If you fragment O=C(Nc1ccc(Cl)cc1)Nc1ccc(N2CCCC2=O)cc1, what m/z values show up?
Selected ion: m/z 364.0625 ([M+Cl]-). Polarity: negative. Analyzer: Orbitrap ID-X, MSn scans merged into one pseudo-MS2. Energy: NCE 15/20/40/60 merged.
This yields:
                 m/z    RelativeIntensity
=========================================
             41.9983                   79
            106.0536                   24
            126.0115                 1000
            133.0407                   27
            175.0875                  699
            201.0655                   57
            328.0854                  581
            364.0629                  184
